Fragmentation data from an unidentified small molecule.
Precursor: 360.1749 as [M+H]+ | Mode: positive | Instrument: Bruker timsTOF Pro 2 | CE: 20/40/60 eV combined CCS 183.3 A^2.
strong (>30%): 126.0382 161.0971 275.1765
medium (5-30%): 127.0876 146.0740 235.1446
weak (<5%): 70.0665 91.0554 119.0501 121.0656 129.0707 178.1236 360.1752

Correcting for [M+H]+, the parent compound comes out at 360.1749 - 1.0073 = 359.1676 Da.
Only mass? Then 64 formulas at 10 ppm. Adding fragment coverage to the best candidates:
C19H25N3O2S +2.4 ppm, 100%
C14H26ClN7S +4.8 ppm, 100%
C16H23F2N3O4 +5.5 ppm, 100%
Both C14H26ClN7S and C19H25N3O2S rationalize the MS/MS pattern to the same extent, and the correct formula is C19H25N3O2S (+2.4 ppm, RDBE 9).
Assigned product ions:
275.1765 C16H23N2O2+, loss of C3H3NS
235.1446 C13H19N2O2+, loss of C6H7NS
161.0971 C11H13O+, loss of C8H13N3OS
127.0876 C6H11N2O+, loss of C13H15NOS
126.0382 C6H8NS+, loss of C13H18N2O2
The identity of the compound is COc1ccc(C2CCCN2C(=O)CNC(C)(C)c2nccs2)cc1, formula C19H25N3O2S.
